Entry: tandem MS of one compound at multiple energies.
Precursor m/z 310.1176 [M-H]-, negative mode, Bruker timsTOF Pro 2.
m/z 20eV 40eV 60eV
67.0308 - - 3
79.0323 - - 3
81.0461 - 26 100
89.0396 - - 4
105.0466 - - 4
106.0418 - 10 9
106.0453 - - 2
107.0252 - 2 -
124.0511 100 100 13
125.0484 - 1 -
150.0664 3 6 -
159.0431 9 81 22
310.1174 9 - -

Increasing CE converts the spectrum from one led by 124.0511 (C5H6N3O-) to one led by 81.0461 (C4H5N2-).
FORMULA: C15H16F3N3O
SMILES: CC(Cc1ccc(C(F)(F)F)cc1)NC(=O)Cc1ncc[nH]1
NAME: 2-(1H-imidazol-2-yl)-N-{1-[4-(trifluoromethyl)phenyl]propan-2-yl}acetamide
